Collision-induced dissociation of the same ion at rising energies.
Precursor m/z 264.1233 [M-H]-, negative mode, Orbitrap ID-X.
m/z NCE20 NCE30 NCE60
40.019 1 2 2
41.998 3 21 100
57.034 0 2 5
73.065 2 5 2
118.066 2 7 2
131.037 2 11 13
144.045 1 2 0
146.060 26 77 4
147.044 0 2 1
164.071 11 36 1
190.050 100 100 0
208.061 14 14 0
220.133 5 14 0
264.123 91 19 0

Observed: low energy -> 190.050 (C10H8NO3-) base peak; high energy -> 41.998 (CNO-) base peak.
1. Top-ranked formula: C14H19NO4
2. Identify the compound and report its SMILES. CC(NC(=O)OC(C)(C)C)c1cccc(C(=O)O)c1
3. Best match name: (S)-3-(1-TERT-BUTOXYCARBONYLAMINO-ETHYL)-BENZOIC ACID
